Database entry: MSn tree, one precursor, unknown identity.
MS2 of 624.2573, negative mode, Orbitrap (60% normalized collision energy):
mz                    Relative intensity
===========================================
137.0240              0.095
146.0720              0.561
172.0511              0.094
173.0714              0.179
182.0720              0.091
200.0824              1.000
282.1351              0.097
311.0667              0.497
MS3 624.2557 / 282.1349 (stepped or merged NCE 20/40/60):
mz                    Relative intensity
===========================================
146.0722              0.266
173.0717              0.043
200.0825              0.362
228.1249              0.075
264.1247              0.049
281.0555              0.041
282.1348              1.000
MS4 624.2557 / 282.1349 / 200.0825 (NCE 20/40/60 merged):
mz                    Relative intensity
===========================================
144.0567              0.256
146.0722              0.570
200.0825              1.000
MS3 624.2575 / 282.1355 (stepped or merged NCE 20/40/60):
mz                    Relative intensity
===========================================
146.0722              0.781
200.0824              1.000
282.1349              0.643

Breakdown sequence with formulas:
C33H34N7O6-, minus C18H18N2O5 gives C15H16N5O-
{"adduct": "[M-H]-", "formula": "C33H35N7O6", "name": "CHMFL-BMX-078", "smiles": "C=CC(=O)Nc1cc(Nc2ncc(C(=O)Nc3cc(NC(=O)c4cc(OC)c(OC)c(OC)c4)ccc3C)c(NC)n2)ccc1C"}
